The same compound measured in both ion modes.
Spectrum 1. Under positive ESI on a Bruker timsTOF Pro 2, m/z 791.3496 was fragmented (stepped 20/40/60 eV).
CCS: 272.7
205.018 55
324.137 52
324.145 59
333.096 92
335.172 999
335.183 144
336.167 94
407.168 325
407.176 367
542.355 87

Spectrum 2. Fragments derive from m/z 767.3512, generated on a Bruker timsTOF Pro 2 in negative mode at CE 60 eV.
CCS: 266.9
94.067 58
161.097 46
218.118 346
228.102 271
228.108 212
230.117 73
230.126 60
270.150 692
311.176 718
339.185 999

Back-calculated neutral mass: 384.1802 from 791.3496 as [2M+Na]+; 384.1792 from 767.3512 as [2M-H]-.
Elemental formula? C20H24N4O4
Major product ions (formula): from the [2M-H]- precursor, 339.185 C19H23N4O2-; 270.150 C17H20NO2-; 230.117 C14H16NO2-; 228.102 C14H14NO2-; 218.118 C13H16NO2-
Structure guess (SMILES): O=C(O)c1cn(C2CCCN(C(=O)c3ccc(C4CCOCC4)cc3)C2)nn1
Can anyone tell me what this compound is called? 1-{1-[4-(oxan-4-yl)benzoyl]piperidin-3-yl}-1H-1,2,3-triazole-4-carboxylic acid
